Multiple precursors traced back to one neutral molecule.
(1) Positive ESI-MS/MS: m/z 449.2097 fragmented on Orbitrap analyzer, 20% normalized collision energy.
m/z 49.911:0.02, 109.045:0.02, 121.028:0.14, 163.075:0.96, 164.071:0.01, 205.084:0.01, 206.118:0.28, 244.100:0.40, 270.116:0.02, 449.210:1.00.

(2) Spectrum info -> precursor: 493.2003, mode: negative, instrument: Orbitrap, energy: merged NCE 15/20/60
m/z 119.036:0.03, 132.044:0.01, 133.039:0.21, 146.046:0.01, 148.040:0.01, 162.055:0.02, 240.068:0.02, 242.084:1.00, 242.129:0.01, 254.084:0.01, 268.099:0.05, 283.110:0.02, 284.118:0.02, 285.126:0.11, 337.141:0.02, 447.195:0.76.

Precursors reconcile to 448.2024 from 449.2097 as [M+H]+; 448.2021 from 493.2003 as [M+HCOO]-.
Neutral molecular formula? C24H25FN6O2. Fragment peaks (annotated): from the [M+HCOO]- precursor, 447.195 C24H24FN6O2-. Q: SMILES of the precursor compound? CC(C)Oc1ccc(C(=O)NCCn2ncc3c(NCc4ccc(F)cc4)ncnc32)cc1.
